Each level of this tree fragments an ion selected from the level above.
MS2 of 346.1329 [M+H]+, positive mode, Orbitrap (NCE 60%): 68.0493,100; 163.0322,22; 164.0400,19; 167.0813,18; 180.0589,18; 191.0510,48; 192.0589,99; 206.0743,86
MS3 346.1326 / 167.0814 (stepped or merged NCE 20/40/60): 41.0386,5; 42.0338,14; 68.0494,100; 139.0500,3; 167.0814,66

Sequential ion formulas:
C16H20N5O2S+, minus C8H9N3S gives C8H11N2O2+
FORMULA: C16H19N5O2S
SMILES: CCc1cc2c(N3CCN4C(=O)N(CC)C(=O)C4C3)ncnc2s1
